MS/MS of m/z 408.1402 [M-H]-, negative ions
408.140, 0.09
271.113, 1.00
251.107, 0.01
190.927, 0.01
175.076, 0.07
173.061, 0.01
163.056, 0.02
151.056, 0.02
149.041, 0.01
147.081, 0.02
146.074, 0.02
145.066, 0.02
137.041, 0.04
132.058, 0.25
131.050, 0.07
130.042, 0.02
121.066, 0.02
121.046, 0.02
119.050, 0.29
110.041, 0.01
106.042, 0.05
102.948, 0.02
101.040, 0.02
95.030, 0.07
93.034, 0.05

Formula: C24H21F2NO3
Fragments: 175.076 C11H11O2-; 132.058 C9H8O-; 131.050 C9H7O-; 119.050 C8H7O-; 95.030 C6H4F-
Groups: lactam; phenol; alcohol; benzene ring; aryl fluoride
Name: Ezetimibe
Smiles: O=C1C(CCC(O)c2ccc(F)cc2)C(c2ccc(O)cc2)N1c1ccc(F)cc1
Instrument: Orbitrap ID-X, MSn scans merged into one pseudo-MS2
Collision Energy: NCE 15/20/40/60 merged
